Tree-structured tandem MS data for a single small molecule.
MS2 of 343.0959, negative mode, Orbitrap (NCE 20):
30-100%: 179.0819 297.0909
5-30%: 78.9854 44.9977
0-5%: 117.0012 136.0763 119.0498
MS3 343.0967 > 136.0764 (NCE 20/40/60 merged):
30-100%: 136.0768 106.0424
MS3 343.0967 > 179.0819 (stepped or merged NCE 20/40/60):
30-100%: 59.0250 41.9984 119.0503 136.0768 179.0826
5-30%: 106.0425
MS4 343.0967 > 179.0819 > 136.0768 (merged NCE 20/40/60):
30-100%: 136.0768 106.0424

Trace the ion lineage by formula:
C14H19N2O6S- -(C6H9NO5S)-> C8H10NO-
C14H19N2O6S- -(C5H8O4S)-> C9H11N2O2- -(CHNO)-> C8H10NO-
1. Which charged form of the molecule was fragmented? [M+HCOO]-
2. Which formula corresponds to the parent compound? C13H18N2O4S
3. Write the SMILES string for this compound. O=C(NCCc1ccc(O)cc1)NC1CCS(=O)(=O)C1
